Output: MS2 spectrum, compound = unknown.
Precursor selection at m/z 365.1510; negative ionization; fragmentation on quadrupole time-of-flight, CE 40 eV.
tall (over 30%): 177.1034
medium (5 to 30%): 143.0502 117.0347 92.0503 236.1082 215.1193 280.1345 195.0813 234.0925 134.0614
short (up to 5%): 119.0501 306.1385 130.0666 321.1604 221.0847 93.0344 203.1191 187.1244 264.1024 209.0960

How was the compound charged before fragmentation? [M-H]-
Empirical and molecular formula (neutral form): C21H22N2O4
Enter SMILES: CCCN(C(=O)c1ccc(C(=O)O)c(C)n1)C(C)c1cc2ccccc2o1
